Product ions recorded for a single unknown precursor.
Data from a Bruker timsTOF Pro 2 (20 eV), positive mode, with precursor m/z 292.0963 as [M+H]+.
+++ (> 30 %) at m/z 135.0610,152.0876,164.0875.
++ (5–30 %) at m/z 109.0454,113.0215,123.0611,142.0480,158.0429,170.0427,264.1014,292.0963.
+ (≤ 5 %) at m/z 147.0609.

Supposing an [M+H]+ ion, M works out to 292.0963 - 1.0073 = 291.0890 Da.
Candidates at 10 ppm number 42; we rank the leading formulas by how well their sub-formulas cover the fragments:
C8H11F2N7O3 -0.4 ppm, 100%
C13H13F4NO2 +2.7 ppm, 100%
C11H10FN7O2 +3.5 ppm, 100%
Fragment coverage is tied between C13H13F4NO2 and C8H11F2N7O3; the assignment is C13H13F4NO2 (+2.7 ppm, RDBE 6).
Fragment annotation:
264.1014 C12H14F4NO+, loss of carbon monoxide (CO)
170.0427 C5H7F3NO2+, loss of C8H7F
164.0875 C10H11FN+, loss of C3H3F3O2
158.0429 C4H7F3NO2+, loss of C9H7F
152.0876 C6H12F2NO+, loss of C7H2F2O
142.0480 C4H7F3NO+, loss of C9H7FO
135.0610 C9H8F+, loss of C4H6F3NO2
113.0215 C3H4F3O+, loss of C10H10FNO
Cleaved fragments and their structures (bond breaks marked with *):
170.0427 *C(*)NC(=O)COCC(F)(F)F
158.0429 *NC(=O)COCC(F)(F)F
135.0610 *C1CC1c1ccc(F)cc1
113.0215 *COCC(F)(F)F
Output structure O=C(COCC(F)(F)F)NC1CC1c1ccc(F)cc1, formula C13H13F4NO2.
Stereoisomers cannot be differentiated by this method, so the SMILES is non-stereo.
